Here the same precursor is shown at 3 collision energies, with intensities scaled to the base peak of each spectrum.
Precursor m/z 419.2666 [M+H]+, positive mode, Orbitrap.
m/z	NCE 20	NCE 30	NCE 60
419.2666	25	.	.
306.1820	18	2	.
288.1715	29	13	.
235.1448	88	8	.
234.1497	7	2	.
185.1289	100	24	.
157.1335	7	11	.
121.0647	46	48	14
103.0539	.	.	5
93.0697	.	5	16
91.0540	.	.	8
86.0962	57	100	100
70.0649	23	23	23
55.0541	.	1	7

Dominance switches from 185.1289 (C9H17N2O2+) to 86.0962 (C5H12N+) across the collision energy range.
- MS2 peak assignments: 306.1820 C16H24N3O3+, 288.1715 C16H22N3O2+, 235.1448 C13H19N2O2+, 185.1289 C9H17N2O2+, 157.1335 C8H17N2O+, 121.0647 C8H9O+, 93.0697 C7H9+, 86.0962 C5H12N+
- Which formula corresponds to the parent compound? C22H34N4O4
- Structure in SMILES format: CC=CC=CC=CC(=O)N(C)C(C(=O)NC(C)C(=O)N1CCCC1C(N)=O)C(C)C
